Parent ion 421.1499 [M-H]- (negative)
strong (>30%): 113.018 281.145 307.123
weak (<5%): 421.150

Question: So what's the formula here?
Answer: C18H26N6O2S2
Question: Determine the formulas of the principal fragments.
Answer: 307.123 C14H19N4O2S-; 281.145 C13H21N4OS-; 113.018 C4H5N2S-
Question: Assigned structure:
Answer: Cc1cnc(NC(=O)NCC2CCCC(CNC(=O)Nc3ncc(C)s3)C2)s1
Question: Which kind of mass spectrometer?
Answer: Bruker timsTOF Pro 2
Question: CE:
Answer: 20 eV
Question: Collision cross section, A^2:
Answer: 204.2
